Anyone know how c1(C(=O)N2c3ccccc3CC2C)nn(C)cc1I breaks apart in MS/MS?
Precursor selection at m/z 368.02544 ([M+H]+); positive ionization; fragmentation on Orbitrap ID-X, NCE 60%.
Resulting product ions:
0-5%: 42.03375 [C2H4N+] 53.02585 [C3H3N+]. 5-30%: 80.03665 [C4H4N2+] 108.03162 [C5H4N2O+]. 30-100%: 234.93642 [C5H4IN2O+].
